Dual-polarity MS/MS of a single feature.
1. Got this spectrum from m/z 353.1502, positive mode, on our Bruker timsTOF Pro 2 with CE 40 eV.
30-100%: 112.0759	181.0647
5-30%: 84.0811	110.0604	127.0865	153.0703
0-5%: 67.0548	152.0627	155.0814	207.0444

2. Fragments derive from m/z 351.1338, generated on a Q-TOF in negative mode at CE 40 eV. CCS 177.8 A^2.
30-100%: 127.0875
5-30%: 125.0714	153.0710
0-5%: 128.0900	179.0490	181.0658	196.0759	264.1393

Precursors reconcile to 352.1429 from 353.1502 as [M+H]+; 352.1411 from 351.1338 as [M-H]-.
1. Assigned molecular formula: C20H20N2O4
2. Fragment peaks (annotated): from the [M+H]+ precursor, 181.0647 C13H9O+; 153.0703 C12H9+; 112.0759 C6H10NO+; 110.0604 C6H8NO+; 84.0811 C5H10N+
3. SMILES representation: NC(=O)C1CCN(C(=O)c2ccccc2-c2ccccc2C(=O)O)CC1
4. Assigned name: 2'-(4-carbamoylpiperidine-1-carbonyl)-[1,1'-biphenyl]-2-carboxylic acid
